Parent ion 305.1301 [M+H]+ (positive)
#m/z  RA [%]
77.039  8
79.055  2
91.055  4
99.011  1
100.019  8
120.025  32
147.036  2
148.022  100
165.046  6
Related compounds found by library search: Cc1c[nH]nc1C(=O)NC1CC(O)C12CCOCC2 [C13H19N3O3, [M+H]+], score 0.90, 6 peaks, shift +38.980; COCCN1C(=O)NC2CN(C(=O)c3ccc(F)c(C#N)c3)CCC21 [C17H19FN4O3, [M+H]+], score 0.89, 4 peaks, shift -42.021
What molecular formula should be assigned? C16H17FN2O3
What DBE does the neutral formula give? 9
What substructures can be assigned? amide; alcohol; nitrile; benzene ring; aryl fluoride
Canonical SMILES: N#Cc1c(F)cccc1C(=O)NC1CC(O)C12CCOCC2
Any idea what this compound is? 2-cyano-3-fluoro-N-[(1R,3R)-3-hydroxy-7-oxaspiro[3.5]nonan-1-yl]benzamide
MS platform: Bruker timsTOF Pro 2
Collision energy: 60 eV
Collision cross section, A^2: 162.9
